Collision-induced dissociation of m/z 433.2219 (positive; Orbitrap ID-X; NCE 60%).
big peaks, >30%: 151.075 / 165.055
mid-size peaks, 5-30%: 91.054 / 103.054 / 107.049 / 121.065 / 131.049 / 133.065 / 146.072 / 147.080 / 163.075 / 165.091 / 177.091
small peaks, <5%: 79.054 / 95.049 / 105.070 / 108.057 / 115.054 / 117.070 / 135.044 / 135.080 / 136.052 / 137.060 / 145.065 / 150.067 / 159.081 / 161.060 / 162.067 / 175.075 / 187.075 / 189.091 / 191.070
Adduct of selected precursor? [M+H]+. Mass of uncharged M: 432.2148. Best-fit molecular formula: C24H32O7. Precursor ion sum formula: C24H33O7+. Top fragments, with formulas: 177.091 C11H13O2+, 165.055 C9H9O3+, 151.075 C9H11O2+, 146.072 C10H10O+, 107.049 C7H7O+. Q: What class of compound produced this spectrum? Lignans, neolignans and related compounds / Dibenzylbutane lignans. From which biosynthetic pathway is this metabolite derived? Shikimates and Phenylpropanoids > Lignans > Dibenzylbutane lignans. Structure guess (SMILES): C1Oc2cc(CC(COC)C(COC)Cc3ccc(OC)c(OC)c3)cc(OC)c2O1. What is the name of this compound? Niranthin. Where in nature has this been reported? Phyllanthus niruri, Phyllanthus urinaria, Phyllanthus virgatus, among others.
